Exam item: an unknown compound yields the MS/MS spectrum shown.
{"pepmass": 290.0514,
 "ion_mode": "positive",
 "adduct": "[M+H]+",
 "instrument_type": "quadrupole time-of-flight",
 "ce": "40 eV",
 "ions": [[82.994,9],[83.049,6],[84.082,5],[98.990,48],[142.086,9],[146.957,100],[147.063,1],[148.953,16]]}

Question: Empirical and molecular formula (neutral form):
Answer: C11H15NO4S2
Question: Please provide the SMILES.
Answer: N1(S(=O)(=O)c2cccs2)CCOC2(CCOC2)C1
